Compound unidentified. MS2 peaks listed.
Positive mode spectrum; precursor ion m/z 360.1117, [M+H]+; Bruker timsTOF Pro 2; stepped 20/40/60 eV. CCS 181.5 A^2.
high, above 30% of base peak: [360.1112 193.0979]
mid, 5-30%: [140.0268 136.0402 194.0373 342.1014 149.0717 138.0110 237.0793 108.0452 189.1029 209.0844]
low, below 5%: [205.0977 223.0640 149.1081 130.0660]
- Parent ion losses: H2O (water) to 342.1014
- Candidate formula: C18H18ClN3O3
- Predicted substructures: carboxylic acid, lactam, tertiary amine, benzene ring, pyridine, aryl chloride
- 2D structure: c1ccc(C(=O)O)c(CN(C)C2CCN(c3ccccc3Cl)C2=O)n1
